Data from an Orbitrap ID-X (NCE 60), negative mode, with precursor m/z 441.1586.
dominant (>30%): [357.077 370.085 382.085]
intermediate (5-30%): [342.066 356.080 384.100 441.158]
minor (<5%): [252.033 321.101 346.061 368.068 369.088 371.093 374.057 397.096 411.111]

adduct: [M-H]-
neutral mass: 442.1673
formula: C25H23ClN6
class: Benzimidazoles / Phenylbenzimidazoles
groups: tertiary amine; aniline nitrogen; benzene ring; piperazine; imidazole; aryl chloride
smiles: CN1CCN(c2ccc3nc(-c4ccc5nc(-c6ccc(Cl)cc6)[nH]c5c4)[nH]c3c2)CC1
